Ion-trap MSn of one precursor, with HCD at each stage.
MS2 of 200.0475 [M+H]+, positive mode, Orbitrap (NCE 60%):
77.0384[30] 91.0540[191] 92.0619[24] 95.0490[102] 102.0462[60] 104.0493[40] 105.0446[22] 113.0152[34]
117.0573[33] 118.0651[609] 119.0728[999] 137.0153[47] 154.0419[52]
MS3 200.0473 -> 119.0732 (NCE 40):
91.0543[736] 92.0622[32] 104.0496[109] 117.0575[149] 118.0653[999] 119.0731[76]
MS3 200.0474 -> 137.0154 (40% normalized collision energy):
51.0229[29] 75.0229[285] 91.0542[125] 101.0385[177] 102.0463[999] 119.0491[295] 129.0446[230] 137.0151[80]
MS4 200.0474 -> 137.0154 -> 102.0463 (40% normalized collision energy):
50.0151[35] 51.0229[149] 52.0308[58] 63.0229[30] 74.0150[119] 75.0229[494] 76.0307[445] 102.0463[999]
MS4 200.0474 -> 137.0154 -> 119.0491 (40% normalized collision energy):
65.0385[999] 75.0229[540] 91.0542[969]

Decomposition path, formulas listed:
C9H11ClNO2+ -(CH2ClO2)-> C8H9N+
C9H11ClNO2+ -(CH5NO2)-> C8H6Cl+ -(Cl)-> C8H6+
Formula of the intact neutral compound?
C9H10ClNO2
Chemical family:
Amino acids, peptides, and analogues
Identify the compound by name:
Fenclonine
SMILES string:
NC(Cc1ccc(Cl)cc1)C(=O)O
